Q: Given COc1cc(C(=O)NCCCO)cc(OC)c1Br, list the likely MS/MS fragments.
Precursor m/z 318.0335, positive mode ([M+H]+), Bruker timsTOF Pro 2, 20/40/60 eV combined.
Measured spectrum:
ABUNDANT (>30%): 242.966 [C9H8BrO3+]
LESS ABUNDANT (5-30%): 108.057 [C7H8O+]	154.949 [C6H4Br+]	199.947 [C7H5BrO2+]
